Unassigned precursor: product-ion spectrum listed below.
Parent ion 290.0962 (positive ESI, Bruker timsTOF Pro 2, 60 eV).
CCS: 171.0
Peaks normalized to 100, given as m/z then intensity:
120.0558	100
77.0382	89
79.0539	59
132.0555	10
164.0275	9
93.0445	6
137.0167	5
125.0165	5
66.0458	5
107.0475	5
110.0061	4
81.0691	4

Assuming [M+H]+, subtracting the adduct gives 290.0962 - 1.0073 = 289.0889 Da for the neutral.
Accurate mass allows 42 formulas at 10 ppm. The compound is C14H15N3O2S (+1.5 ppm, 9 rings plus double bonds).
Sub-formulas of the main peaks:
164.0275 C7H6N3S+, loss of C7H10O2
107.0475 C7H7O+, loss of C7H9N3OS
81.0691 C6H9+, loss of C8H7N3O2S
79.0539 C6H7+, loss of C8H9N3O2S
77.0382 C6H5+, loss of C8H11N3O2S
66.0458 C5H6+, loss of C9H10N3O2S
Putative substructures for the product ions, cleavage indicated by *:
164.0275 *c1csc(-c2cnn(C)c2)n1
81.0691 *C1(C2CC2)CC1
79.0539 *C1(C2CC2)CC1
Note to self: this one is C(=O)(OC1(C2CC2)CC1)c1csc(-c2cnn(C)c2)n1, C14H15N3O2S.
